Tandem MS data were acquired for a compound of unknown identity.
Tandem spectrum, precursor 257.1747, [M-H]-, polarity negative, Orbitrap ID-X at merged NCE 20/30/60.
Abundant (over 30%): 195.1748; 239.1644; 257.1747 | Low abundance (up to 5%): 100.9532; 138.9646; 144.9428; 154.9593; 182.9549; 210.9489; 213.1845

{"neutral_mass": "258.1831", "formula": "C14H26O4", "rdbe": "2", "name": "Tetradecanedioic acid", "smiles": "O=C(O)CCCCCCCCCCCCC(=O)O", "reported_from": "Pinus radiata, Arabidopsis thaliana"}
